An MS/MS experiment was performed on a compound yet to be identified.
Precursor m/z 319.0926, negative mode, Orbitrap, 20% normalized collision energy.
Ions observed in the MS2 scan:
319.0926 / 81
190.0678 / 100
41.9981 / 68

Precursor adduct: [M-H]-
Neutral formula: C13H18F2N2O3S
SMILES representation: COCc1ncc(C(=O)NCC2(O)CCC(F)(F)CC2)s1
